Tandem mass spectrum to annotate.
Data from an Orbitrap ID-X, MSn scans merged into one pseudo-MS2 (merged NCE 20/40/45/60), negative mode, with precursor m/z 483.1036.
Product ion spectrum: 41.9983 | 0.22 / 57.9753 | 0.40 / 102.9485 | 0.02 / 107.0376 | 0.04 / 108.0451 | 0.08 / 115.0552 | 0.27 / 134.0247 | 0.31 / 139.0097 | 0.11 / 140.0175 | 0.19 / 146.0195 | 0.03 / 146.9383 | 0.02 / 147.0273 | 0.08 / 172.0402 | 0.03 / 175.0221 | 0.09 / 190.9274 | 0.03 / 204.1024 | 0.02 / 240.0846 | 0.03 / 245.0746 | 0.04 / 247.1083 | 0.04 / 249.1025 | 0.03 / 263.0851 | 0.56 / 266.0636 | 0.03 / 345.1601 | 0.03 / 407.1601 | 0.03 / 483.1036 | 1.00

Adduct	[M-H]-
Formula	C24H24N2O5S2
Smiles	Cc1ccc(C=C2SC(=S)N(CCCCCC(=O)Nc3ccc(C(=O)O)c(O)c3)C2=O)cc1
